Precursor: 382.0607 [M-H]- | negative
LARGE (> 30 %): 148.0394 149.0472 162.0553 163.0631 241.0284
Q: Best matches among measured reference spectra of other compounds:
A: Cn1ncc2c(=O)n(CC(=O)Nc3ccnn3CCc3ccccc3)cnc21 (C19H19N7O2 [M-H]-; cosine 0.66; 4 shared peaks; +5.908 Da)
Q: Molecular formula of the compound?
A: C18H19Cl2NO4
Q: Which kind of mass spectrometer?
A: Orbitrap ID-X
Q: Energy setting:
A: NCE 60
